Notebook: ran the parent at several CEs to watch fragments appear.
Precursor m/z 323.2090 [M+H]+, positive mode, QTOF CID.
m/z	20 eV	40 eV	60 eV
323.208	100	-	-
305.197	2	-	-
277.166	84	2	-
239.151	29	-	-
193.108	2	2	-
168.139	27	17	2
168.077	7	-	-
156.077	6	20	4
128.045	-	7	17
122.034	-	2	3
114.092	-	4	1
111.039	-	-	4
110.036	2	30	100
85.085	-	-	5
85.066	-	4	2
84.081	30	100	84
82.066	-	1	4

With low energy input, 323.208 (C16H27N4O3+) is the prominent product ion; with high energy input, 110.036 (C4H4N3O+) is.
Q: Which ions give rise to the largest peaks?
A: 277.166 C14H21N4O2+, 239.151 C11H19N4O2+, 168.139 C10H18NO+, 156.077 C6H10N3O2+, 128.045 C4H6N3O2+, 110.036 C4H4N3O+, 84.081 C5H10N+
Q: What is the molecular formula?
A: C16H26N4O3
Q: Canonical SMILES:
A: CCCCC(=O)N1CCC(n2[nH]cc(C(=O)OCC)c2=N)CC1
